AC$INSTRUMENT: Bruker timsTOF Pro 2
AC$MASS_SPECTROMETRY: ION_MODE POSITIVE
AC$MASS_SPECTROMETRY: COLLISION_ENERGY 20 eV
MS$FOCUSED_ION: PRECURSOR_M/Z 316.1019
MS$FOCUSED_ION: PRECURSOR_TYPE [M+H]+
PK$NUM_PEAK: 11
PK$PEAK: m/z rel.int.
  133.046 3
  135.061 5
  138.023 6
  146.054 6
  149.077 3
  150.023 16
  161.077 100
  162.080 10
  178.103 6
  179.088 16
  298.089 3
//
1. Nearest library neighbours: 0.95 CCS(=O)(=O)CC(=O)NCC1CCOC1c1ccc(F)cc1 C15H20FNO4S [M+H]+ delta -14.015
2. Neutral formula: C14H18FNO4S
3. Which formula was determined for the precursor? C14H19FNO4S+
4. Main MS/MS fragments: 179.088 C11H12FO+; 161.077 C11H10F+; 150.023 C4H8NO3S+
5. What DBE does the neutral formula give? 6
6. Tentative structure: C1(CNC(=O)CS(C)(=O)=O)CCOC1c1ccc(F)cc1
7. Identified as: N-{[(2R,3S)-2-(4-fluorophenyl)oxolan-3-yl]methyl}-2-methanesulfonylacetamide
